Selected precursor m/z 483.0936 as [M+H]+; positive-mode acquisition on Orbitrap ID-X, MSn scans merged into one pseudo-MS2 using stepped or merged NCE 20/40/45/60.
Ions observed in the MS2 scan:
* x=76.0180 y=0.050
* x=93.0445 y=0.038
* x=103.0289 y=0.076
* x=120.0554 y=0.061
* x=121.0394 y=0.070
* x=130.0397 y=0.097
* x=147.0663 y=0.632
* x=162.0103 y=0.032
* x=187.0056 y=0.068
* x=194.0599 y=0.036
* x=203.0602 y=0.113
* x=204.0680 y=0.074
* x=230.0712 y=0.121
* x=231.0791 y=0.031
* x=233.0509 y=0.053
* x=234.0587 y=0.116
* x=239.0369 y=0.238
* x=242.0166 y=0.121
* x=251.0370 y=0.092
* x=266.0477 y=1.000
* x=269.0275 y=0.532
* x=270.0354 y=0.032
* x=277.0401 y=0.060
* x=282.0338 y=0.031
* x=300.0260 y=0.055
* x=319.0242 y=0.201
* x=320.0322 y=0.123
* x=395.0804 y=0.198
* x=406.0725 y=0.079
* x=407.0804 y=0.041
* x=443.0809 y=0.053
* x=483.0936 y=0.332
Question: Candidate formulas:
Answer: C23H14ClF3N6O (-1.3 ppm), C11H25ClFN8O4PS2 (+2.7 ppm), C16H20ClF5N2O7 (-3.3 ppm), C13H24ClFN4O10S (-4.7 ppm); 247 CHNOPSFCl formulas within 5 ppm
Question: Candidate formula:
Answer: C23H14ClF3N6O
Question: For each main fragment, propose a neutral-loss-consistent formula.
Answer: 266.0477 C15H9ClN3+; 239.0369 C14H8ClN2+; 147.0663 C7H7N4+
Question: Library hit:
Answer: Seletalisib
Question: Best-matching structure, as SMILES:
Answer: [O-][n+]1cccc(-c2nc3c(Cl)cccc3cc2C(Nc2ncnc3cccnc23)C(F)(F)F)c1
